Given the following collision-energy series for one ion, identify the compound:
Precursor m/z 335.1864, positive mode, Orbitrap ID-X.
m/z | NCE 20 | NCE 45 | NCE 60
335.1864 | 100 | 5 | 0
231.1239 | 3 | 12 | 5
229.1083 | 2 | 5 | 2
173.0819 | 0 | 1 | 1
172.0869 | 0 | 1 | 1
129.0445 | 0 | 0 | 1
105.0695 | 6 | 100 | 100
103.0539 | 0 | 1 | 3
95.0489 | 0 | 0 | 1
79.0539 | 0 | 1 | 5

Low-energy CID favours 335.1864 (C20H23N4O+), whereas high-energy CID favours 105.0695 (C8H9+).
ADDUCT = [M+H]+
FRAGMENTS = 231.1239 C12H15N4O+; 105.0695 C8H9+
FORMULA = C20H22N4O
NAME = N-[(4-METHYLPHENYL)METHYL]-4-(MORPHOLIN-4-YL)PHTHALAZIN-1-AMINE
SMILES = Cc1ccc(CNc2nnc(N3CCOCC3)c3ccccc23)cc1
